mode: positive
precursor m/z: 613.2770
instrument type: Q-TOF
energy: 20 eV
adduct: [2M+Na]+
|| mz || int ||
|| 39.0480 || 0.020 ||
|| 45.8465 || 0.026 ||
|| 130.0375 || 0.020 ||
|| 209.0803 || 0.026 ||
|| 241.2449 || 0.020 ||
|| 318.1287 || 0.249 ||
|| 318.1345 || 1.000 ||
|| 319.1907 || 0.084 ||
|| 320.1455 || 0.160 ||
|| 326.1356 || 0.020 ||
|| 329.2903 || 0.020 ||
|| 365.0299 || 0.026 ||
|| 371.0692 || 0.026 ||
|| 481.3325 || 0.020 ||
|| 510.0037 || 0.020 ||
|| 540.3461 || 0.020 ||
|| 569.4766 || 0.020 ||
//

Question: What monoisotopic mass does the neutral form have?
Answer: 295.1433
Question: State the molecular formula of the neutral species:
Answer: C16H17N5O
Question: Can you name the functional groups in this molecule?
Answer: methoxy, benzene ring, pyridine, pyrimidine
Question: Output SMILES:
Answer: COc1ccc(CNc2ncnc3nc(N)ccc23)cc1C
